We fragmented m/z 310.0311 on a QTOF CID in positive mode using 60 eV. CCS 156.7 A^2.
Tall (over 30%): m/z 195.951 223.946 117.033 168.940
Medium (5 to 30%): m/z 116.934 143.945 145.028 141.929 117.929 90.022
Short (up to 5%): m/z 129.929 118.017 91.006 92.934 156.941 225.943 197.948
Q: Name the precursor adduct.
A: [M+H]+
Q: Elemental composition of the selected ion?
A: C11H13BrN5O+
Q: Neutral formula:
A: C11H12BrN5O
Q: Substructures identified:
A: amide, secondary amine, piperazine, pyrazole, pyrimidine, aryl bromide
Q: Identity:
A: 1-{6-bromopyrazolo[1,5-a]pyrimidine-3-carbonyl}piperazine
Q: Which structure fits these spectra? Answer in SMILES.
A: O=C(c1cnn2cc(Br)cnc12)N1CCNCC1
